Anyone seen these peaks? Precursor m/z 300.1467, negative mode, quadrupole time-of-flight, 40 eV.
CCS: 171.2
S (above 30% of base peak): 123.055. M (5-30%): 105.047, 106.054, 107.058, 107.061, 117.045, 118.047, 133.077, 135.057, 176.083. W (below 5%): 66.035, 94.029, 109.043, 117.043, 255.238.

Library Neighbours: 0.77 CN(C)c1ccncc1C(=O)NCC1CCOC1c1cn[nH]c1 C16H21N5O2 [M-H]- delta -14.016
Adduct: [M-H]-
Formula: C15H19N5O2
Rdbe: 9
Groups: amide; piperidine; pyrazole
Smiles: Cn1cc(C(N)=O)cc1C(=O)N1CCCCC1c1cc[nH]n1
